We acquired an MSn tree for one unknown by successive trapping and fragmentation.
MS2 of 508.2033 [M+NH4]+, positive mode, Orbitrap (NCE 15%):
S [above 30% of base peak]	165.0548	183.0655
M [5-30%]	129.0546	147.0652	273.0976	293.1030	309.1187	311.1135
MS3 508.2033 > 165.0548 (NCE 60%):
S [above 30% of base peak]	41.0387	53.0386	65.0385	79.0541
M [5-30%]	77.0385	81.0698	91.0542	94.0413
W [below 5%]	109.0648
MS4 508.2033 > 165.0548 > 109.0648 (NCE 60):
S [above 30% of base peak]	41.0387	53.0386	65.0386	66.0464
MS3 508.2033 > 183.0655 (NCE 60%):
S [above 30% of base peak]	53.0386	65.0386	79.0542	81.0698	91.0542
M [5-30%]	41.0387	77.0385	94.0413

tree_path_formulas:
C21H34NO13+ -(C12H25NO10)-> C9H9O3+ -(C2O2)-> C7H9O+
C21H34NO13+ -(C12H23NO9)-> C9H11O4+
1. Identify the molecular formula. C21H30O13
2. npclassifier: Terpenoids; Monoterpenoids
3. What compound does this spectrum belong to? Teucardoside
4. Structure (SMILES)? CC1=CC(=O)C2(OC3OC(C)C(O)C(O)C3O)C=COC(OC3OC(CO)C(O)C(O)C3O)C12
5. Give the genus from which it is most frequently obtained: Teucrium
